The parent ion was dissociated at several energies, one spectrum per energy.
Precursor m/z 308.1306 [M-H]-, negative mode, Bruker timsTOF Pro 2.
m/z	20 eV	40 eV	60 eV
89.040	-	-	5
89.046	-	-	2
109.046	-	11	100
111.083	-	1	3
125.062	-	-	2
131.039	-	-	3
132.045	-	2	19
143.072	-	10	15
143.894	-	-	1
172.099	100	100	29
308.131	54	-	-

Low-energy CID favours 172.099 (C8H14NO3-), whereas high-energy CID favours 109.046 (C7H6F-).
fragments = 172.099 C8H14NO3-, 143.072 C7H11O3-, 132.045 C8H6NO-, 109.046 C7H6F-
formula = C16H20FNO4
smiles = O=C(Cc1ccccc1F)NCC(C(=O)O)C1CCOCC1
name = 3-[2-(2-fluorophenyl)acetamido]-2-(oxan-4-yl)propanoic acid
